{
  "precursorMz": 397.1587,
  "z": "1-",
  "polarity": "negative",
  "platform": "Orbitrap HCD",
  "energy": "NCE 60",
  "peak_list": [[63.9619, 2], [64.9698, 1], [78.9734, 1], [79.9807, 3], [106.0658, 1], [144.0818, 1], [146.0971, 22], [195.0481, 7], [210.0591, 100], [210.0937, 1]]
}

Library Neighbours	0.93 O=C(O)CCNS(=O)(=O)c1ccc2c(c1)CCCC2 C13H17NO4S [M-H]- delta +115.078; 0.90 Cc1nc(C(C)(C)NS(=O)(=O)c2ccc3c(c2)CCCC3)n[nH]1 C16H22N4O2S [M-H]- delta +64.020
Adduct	[M-H]-
Neutral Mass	398.1664
Formula	C22H26N2O3S
Groups	lactam; sulfonamide; benzene ring
Smiles	Cc1ccc(N2CC(CNS(=O)(=O)c3ccc4c(c3)CCCC4)CC2=O)cc1
